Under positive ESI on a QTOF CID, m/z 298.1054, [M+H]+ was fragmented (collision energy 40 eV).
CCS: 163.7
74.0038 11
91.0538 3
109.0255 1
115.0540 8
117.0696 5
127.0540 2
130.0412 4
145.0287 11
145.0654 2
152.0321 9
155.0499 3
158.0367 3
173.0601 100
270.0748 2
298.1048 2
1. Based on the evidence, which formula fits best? C15H14F3NO2
2. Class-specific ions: 91.0538 = benzyl/tropylium
3. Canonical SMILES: CCc1ccc2occ(C(=O)N3CC(C(F)(F)F)C3)c2c1
